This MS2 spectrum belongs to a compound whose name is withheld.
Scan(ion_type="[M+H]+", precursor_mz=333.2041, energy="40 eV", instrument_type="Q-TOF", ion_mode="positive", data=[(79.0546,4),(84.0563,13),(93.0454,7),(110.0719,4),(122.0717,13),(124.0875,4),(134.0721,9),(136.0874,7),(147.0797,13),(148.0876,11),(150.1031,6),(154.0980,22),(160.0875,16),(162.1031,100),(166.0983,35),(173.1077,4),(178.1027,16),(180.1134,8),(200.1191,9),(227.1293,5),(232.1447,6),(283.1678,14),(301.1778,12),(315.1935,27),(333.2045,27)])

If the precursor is [M+H]+, then M = 333.2041 - 1.0073 = 332.1968 Da.
Got 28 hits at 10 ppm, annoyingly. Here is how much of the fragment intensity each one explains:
C13H25FN6O3 -1.2 ppm, 44%
C16H24N6O2 +2.3 ppm, 88%
C11H22F2N10 -8.7 ppm, 60%
C14H23F3N6 +9.6 ppm, 54%
C21H24N4 -9.9 ppm, 58%
The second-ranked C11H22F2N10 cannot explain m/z 166.0983, whereas C16H24N6O2 assigns it as C8H12N3O+.
Since C16H24N6O2 explains more fragment intensity than any rival, it was chosen (+2.3 ppm, RDBE 8).
Key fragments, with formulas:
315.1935 C16H23N6O+, loss of water (H2O)
301.1778 C15H21N6O+, loss of methanol (CH4O)
283.1678 C15H19N6+, loss of CH6O2
166.0983 C8H12N3O+, loss of C8H13N3O
162.1031 C9H12N3+, loss of C7H13N3O2
160.0875 C9H10N3+, loss of C7H15N3O2
154.0980 C7H12N3O+, loss of C9H13N3O
122.0717 C6H8N3+, loss of C10H17N3O2
84.0563 C3H6N3+, loss of C13H19N3O2
Cleavage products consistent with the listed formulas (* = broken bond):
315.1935 *C1CC(c2nncn2C)CC1CNc1cc(C)nc(COC)n1
301.1778 *Cc1nc(C)cc(NCC2CC(c3nncn3C)CC2O)n1
283.1678 *Cc1nc(C)cc(NCC2CC(c3nncn3C)CC2*)n1
162.1031 *CC1CC(c2nncn2C)CC1*
Identified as COCc1nc(C)cc(NCC2CC(c3nncn3C)CC2O)n1 (molecular formula C16H24N6O2).
